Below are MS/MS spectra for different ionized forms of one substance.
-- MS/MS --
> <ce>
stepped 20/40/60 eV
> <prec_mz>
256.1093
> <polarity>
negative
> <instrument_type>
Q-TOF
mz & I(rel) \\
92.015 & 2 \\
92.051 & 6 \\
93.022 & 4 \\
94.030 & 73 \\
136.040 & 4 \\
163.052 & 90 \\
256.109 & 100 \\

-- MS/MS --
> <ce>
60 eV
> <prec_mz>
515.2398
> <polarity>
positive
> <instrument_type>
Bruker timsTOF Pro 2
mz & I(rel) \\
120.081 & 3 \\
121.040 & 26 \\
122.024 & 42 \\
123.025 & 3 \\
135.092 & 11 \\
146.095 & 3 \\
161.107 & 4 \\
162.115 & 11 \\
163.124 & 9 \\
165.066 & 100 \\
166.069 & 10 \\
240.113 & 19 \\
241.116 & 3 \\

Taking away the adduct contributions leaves 257.1166 from 256.1093 as [M-H]-, 257.1163 from 515.2398 as [2M+H]+.
1. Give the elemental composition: C14H15N3O2
2. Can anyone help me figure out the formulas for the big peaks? from the [M-H]- precursor, 163.052 C8H7N2O2-; 136.040 C7H6NO2-; 94.030 C5H4NO-; 93.022 C5H3NO-; 92.051 C6H6N-
3. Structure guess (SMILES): CC1c2cccn2CCN1C(=O)c1cccnc1O
4. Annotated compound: 3-{1-methyl-1H,2H,3H,4H-pyrrolo[1,2-a]pyrazine-2-carbonyl}pyridin-2-ol
